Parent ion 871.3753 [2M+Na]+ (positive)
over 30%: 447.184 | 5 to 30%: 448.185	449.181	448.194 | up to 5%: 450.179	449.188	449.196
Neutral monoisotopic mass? 424.1933
Which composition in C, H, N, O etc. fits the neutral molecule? C23H28N4O2S
Instrument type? Bruker timsTOF Pro 2
Which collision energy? 60 eV
Collision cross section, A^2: 289.1
